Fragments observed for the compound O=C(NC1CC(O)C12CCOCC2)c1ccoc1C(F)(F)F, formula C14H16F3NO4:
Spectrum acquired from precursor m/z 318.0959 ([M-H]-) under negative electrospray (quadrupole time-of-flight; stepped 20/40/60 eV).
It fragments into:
mass/charge	I(rel) (%)	ion
318.096	100.0	C14H15F3NO4-
135.006	77.7	C5H2F3O-
87.005	31.9	C4HF2-
115.000	23.7	C5HF2O-
